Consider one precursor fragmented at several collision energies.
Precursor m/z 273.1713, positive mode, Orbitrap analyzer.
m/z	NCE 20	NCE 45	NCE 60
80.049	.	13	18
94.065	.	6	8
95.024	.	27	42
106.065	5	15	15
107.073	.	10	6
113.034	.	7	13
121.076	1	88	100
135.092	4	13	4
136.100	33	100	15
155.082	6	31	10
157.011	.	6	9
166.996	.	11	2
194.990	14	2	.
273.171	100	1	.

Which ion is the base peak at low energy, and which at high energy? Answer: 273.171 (C15H21N4O+) and 121.076 (C7H9N2+), respectively.
Question: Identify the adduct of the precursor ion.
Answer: [M+H]+
Question: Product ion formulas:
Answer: 136.100 C8H12N2+; 135.092 C8H11N2+; 121.076 C7H9N2+; 106.065 C7H8N+; 95.024 C4H3N2O+; 80.049 C5H6N+
Question: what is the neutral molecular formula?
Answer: C15H20N4O
Question: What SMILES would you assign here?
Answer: CC(C)n1ccc(C(=O)N(C)C(C)c2ccncc2)n1
Question: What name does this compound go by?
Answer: N-methyl-1-(propan-2-yl)-N-[1-(pyridin-4-yl)ethyl]-1H-pyrazole-3-carboxamide
